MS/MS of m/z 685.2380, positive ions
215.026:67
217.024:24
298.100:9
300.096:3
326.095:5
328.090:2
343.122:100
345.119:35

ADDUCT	[2M+H]+
FORMULA	C19H19ClN2O2
SMILES	c1cccc(-c2ccc(Cl)c(C(=O)N3CCC(C(N)=O)CC3)c2)c1
INSTRUMENT	Bruker timsTOF Pro 2
COLLISION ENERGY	20/40/60 eV combined
CCS	251.1
